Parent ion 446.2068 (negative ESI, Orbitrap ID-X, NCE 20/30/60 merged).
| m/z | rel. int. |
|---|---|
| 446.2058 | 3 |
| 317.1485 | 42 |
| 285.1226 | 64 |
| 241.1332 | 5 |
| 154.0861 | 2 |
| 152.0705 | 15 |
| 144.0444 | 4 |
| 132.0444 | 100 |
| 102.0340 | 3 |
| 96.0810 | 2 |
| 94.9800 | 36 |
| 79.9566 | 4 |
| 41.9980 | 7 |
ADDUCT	[M-H]-
FORMULA	C26H29N3O4
NAME	EiM08-03966
SMILES	COC(=O)C(Cc1c[nH]c2ccccc12)NC(=O)C(CC(C)C)N1Cc2ccccc2C1=O
